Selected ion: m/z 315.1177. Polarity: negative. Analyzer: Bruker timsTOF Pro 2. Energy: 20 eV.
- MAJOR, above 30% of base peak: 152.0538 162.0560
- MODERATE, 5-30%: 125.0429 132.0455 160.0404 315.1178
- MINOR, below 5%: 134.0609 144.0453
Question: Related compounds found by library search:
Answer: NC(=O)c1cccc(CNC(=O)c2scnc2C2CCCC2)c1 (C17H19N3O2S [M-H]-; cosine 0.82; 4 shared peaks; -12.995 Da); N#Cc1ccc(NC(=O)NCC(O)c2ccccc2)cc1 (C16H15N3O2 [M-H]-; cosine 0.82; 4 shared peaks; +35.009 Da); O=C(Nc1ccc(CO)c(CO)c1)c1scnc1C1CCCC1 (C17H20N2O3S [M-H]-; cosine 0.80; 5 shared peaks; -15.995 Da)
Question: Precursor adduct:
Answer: [M-H]-
Question: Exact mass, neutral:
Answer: 316.1245
Question: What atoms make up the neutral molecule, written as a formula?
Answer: C17H20N2O2S
Question: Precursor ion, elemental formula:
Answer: C17H19N2O2S-
Question: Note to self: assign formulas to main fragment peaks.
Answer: 162.0560 C9H8NO2-, 152.0538 C8H10NS-, 132.0455 C8H6NO-
Question: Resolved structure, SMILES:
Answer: O=C(NCc1cccc(CO)c1)c1scnc1C1CCCC1
